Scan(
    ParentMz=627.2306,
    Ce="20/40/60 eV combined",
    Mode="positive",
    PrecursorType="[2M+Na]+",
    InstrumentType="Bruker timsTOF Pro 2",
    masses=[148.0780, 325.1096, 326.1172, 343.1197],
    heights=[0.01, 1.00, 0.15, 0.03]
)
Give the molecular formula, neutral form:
C15H18N4OS
Substructures:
thioether, benzene ring, imidazole
Can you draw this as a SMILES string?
C1CCCOC1CSc1nnc2n(C)c3ccccc3n12
